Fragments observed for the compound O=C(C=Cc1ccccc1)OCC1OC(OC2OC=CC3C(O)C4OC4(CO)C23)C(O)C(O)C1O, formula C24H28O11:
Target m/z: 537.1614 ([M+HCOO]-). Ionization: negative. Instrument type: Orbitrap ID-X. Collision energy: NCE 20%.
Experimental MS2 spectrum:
|MZ|I|
|:---|:---|
|44.9978|83|
|97.0291|85|
|127.0399|155|
|147.0448|999|
|163.0398|85|
|169.0503|306|
|181.0503|151|
|199.0606|346|
